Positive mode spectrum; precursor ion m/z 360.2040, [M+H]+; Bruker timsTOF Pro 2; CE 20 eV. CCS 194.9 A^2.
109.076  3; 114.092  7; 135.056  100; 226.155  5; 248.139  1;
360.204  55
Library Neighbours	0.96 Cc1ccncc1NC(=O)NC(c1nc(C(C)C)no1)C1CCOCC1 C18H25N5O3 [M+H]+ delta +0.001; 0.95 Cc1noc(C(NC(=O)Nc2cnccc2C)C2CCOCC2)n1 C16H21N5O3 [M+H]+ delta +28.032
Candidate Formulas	C12H31Cl2N7O (0.0 ppm), C18H25N5O3 (+2.7 ppm), C14H30FNO8 (+3.3 ppm), C11H30FN7OS2 (+8.3 ppm); 40 CHNOPSFCl formulas within 10 ppm
Formula	C18H25N5O3
Rdbe	9
Smiles	Cc1cncc(NC(=O)NC(c2nc(C(C)C)no2)C2CCOCC2)c1
Name	3-(5-methylpyridin-3-yl)-1-[(oxan-4-yl)[3-(propan-2-yl)-1,2,4-oxadiazol-5-yl]methyl]urea
